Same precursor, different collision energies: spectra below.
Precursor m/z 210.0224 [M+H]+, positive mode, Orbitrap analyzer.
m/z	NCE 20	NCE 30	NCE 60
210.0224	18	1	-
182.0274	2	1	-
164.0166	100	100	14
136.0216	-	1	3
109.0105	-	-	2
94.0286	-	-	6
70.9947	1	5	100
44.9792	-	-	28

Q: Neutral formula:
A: C9H7NO3S
Q: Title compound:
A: [2-(2-furyl)-1,3-thiazol-4-yl]acetic acid
Q: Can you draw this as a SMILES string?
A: O=C(O)Cc1csc(-c2ccco2)n1
